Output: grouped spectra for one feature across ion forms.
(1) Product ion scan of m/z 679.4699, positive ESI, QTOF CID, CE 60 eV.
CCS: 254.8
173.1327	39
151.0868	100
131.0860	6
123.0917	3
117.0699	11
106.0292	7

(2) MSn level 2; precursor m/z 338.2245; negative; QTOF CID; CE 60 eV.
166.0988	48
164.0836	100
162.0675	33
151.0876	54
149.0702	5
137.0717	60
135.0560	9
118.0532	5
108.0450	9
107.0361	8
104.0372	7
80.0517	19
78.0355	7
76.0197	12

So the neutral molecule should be 339.2313 from 679.4699 as [2M+H]+; 339.2318 from 338.2245 as [M-H]-.
1. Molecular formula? C21H29N3O
2. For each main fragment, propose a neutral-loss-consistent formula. from the [M-H]- precursor, 166.0988 C8H12N3O-; 164.0836 C8H10N3O-; 162.0675 C8H8N3O-; 151.0876 C8H11N2O-; 137.0717 C7H9N2O-
3. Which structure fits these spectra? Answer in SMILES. CN(C)C(=O)c1ccc(CNC2CC(C)(C)CCc3ccccc32)[nH]1
